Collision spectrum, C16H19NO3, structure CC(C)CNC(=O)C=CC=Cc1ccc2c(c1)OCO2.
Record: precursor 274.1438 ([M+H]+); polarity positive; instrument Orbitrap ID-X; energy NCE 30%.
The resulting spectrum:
#m/z (Th);rel. int.;Annotation
201.054;999;C12H9O3+
135.044;763;C8H7O2+
274.144;146;C16H20NO3+
171.044;76;C11H7O2+
173.060;74;C11H9O2+
143.049;67;C10H7O+
57.070;65;C4H9+
145.065;51;C10H9O+
115.054;39;C9H7+
206.118;27;
175.075;26;C11H11O2+
159.044;24;C10H7O2+
